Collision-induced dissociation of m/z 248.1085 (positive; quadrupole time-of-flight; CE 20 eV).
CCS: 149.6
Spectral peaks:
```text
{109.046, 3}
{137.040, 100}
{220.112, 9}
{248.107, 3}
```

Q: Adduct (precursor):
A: [M+H-NH3]+
Q: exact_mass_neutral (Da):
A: 264.1274
Q: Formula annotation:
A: C14H17FN2O2
Q: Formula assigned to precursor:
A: C14H15FNO2+
Q: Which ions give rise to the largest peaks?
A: 220.112 C13H15FNO+, 137.040 C8H6FO+
Q: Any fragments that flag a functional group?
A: 109.046 = fluorobenzyl
Q: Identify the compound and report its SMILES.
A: Cc1ccc(F)c(C(=O)N2CCCC(C(N)=O)C2)c1
